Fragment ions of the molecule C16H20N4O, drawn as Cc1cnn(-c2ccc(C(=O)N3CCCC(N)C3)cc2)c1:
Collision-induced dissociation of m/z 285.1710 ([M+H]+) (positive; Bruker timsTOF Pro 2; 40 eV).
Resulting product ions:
**ABUNDANT** 185.0714
**LESS ABUNDANT** 130.0656, 142.0530, 157.0765
**LOW ABUNDANCE** 103.0555, 117.0456, 128.0628, 156.0684
CCS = 175.8
